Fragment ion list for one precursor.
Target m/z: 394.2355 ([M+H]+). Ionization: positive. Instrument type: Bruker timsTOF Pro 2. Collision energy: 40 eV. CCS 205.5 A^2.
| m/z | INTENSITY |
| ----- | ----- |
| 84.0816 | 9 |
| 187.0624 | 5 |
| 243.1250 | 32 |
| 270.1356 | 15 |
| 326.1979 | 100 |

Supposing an [M+H]+ ion, M works out to 394.2355 - 1.0073 = 393.2282 Da.
45 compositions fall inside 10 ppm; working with C21H27N7O (+1.3 ppm; RDBE 12).
So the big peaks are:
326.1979 C18H24N5O+, loss of C3H4N2
270.1356 C14H16N5O+, loss of C7H12N2
243.1250 C13H15N4O+, loss of C8H13N3
187.0624 C9H7N4O+, loss of C12H21N3
84.0816 C5H10N+, loss of C16H18N6O
Assign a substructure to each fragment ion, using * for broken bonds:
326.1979 *CC1CCCN1C(=O)Nc1cc(C(C)(C)C)nn1-c1ccccn1
243.1250 *C(=O)Nc1cc(C(C)(C)C)nn1-c1ccccn1
187.0624 *C(=O)Nc1cc(*)nn1-c1ccccn1
84.0816 *CC1CCCN1*
Result: N-[3-tert-butyl-1-(pyridin-2-yl)-1H-pyrazol-5-yl]-2-[(1H-imidazol-1-yl)methyl]pyrrolidine-1-carboxamide | C21H27N7O | CC(C)(C)c1cc(NC(=O)N2CCCC2Cn2ccnc2)n(-c2ccccn2)n1
Stereoisomers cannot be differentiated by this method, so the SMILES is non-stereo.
